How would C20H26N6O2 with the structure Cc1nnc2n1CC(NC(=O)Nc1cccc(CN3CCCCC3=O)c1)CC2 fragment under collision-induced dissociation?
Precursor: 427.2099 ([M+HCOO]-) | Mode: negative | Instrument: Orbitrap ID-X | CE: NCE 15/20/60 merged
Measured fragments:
41.998 ... 49 CNO-; 44.998 ... 37; 98.061 ... 117 C5H8NO-; 151.098 ... 50 C7H11N4-; 185.108 ... 56 C12H13N2-; 201.103 ... 25 C12H13N2O-; 203.119 ... 1000 C12H15N2O-; 381.204 ... 962 C20H25N6O2-
